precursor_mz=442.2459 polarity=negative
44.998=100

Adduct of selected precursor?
[M+HCOO]-
Which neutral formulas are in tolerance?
C22H31N5O2 (-0.2 ppm), C19H35ClF3N3 (+1.4 ppm), C20H36N3O3P (-4.4 ppm), C21H36ClN3O2 (-4.8 ppm); 18 CHNOPSFCl formulas within 5 ppm
Which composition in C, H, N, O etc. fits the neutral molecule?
C22H31N5O2
What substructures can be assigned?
amide, methoxy, benzene ring, piperidine, pyrimidine
Proposed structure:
c1nc(NCC)cc(N2CCC(CCC(=O)NCc3ccc(OC)cc3)CC2)n1
Which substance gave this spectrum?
3-{1-[6-(ETHYLAMINO)PYRIMIDIN-4-YL]PIPERIDIN-4-YL}-N-[(4-METHOXYPHENYL)METHYL]PROPANAMIDE
MS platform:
Orbitrap ID-X
CE:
15% (normalized)
